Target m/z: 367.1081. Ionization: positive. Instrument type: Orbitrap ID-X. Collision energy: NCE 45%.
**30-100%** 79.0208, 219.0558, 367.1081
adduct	[M+Na]+
formula	C18H20N2O3S
groups	amide; benzene ring; morpholine; thiophene
smiles	Cc1sc(NC(=O)c2ccccc2)c(C(=O)N2CCOCC2)c1C
